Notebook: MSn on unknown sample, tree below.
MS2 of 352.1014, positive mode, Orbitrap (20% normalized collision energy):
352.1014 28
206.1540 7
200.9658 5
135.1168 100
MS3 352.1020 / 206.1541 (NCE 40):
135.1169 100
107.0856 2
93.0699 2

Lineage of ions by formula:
C16H23BrN3O+, minus C3H3BrN2 gives C13H20NO+
What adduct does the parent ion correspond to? [M+H]+. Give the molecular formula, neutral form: C16H22BrN3O. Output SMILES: O=C(CCn1cc(Br)cn1)NC12CC3CC(CC(C3)C1)C2.
